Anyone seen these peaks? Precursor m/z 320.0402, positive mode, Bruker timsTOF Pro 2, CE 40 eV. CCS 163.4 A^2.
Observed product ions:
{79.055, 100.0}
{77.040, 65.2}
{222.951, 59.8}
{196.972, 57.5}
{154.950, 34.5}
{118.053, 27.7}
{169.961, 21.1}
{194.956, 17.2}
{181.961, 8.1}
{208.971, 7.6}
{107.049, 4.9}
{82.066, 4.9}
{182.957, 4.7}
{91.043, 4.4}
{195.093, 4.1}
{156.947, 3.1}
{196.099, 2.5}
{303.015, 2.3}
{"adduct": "[M+H]+", "diagnostic_ions": "77.040 = phenyl", "formula": "C14H14BrN3O", "smiles": "NC1CC(c2nc(-c3ccccc3Br)no2)C2CC12"}
